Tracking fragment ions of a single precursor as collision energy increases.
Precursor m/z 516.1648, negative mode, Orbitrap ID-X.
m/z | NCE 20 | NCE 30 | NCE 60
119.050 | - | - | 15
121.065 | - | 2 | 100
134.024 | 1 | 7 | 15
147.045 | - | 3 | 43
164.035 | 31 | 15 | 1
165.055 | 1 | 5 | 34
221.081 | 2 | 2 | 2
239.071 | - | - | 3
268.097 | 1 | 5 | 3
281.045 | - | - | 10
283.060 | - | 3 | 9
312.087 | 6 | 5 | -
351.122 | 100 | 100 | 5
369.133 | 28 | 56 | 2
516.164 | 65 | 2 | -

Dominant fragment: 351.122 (C21H19O5-) at low energy, 121.065 (C8H9O-) at high energy.
1. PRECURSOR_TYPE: [M-H]-
2. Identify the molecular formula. C29H27NO8
3. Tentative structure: O=C(O)CCc1cc(C(=O)c2ccc(OC3CCCC3)cc2O)ccc1OCc1ccc2c(=O)[nH]oc2c1
